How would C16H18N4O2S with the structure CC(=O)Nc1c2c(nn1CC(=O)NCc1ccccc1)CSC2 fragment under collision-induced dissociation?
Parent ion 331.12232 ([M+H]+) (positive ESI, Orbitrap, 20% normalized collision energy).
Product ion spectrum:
dominant (30-100%): [91.05384; 289.11182; 331.12204]
intermediate (5-30%): [209.10310; 239.05955]
minor (0-5%): [96.04399; 150.06584; 167.09239; 179.03841; 195.08711; 196.05415; 197.04848; 243.12402; 271.10111; 285.13477]
